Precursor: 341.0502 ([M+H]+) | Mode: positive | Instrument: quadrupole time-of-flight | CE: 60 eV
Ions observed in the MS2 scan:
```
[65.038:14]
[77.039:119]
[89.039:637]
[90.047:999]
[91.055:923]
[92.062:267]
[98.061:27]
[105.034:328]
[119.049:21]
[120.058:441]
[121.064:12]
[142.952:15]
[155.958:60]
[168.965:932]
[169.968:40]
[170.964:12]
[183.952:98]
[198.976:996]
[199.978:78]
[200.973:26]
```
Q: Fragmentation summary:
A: 198.976 C8H8BrO+; 168.965 C7H6Br+; 120.058 C8H8O+; 105.034 C7H5O+; 91.055 C7H7+; 90.047 C7H6+; 89.039 C7H5+; 77.039 C6H5+
Q: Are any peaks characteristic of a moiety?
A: 91.055 = benzyl/tropylium; 77.039 = phenyl
Q: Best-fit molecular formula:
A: C14H17BrN2O3
Q: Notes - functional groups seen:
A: amide; lactam; methoxy; benzene ring; aryl bromide
Q: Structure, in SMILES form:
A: O=C(NCc1cc(Br)cc(OC)c1)C1(C)CCNC1=O
